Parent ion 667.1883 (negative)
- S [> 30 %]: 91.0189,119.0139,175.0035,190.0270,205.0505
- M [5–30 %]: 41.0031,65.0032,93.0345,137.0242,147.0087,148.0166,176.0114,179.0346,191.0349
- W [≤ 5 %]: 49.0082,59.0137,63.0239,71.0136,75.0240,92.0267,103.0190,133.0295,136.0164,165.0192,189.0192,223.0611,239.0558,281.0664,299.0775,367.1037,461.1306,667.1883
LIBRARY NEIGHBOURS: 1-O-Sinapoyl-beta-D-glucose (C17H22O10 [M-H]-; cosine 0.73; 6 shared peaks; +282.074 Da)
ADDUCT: [M-H]-
FORMULA: C30H36O17
PRECURSOR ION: C30H35O17-
FRAGMENTS: 205.0505 C11H9O4-; 190.0270 C10H6O4-; 137.0242 C7H5O3-; 119.0139 C7H3O2-; 91.0189 C6H3O-
DIAGNOSTIC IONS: 179.0346 = caffeate
CLASS: Phenylpropanoids and polyketides > Cinnamic acids and derivatives
NAME: Tenuifoliside B
SMILES: COc1cc(C=CC(=O)OC2C(O)C(CO)OC2(CO)OC2OC(COC(=O)c3ccc(O)cc3)C(O)C(O)C2O)cc(OC)c1O
INSTRUMENT: Orbitrap ID-X, MSn scans merged into one pseudo-MS2
COLLISION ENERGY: stepped or merged NCE 20/30/40/60
